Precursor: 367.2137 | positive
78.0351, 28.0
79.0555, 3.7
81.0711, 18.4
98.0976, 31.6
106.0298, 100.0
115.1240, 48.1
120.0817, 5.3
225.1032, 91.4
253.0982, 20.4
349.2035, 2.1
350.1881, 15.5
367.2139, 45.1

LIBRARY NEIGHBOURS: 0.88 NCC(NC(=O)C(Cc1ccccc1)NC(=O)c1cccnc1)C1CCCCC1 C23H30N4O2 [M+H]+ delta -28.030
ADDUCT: [M+H]+
NEUTRAL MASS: 366.2056
FORMULA: C21H26N4O2
FRAGMENTS: 225.1032 C14H13N2O+, 115.1240 C6H15N2+, 106.0298 C6H4NO+
SMILES: c1cccc(CC(NC(=O)c2cccnc2)C(=O)NC2CCC(N)CC2)c1
INSTRUMENT: Bruker timsTOF Pro 2
COLLISION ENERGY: 20/40/60 eV combined
CCS: 194.6
